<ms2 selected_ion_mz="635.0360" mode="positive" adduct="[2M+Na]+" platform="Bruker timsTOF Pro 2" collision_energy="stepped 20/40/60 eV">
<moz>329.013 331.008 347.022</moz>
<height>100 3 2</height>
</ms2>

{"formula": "C14H11ClN2O2S"}
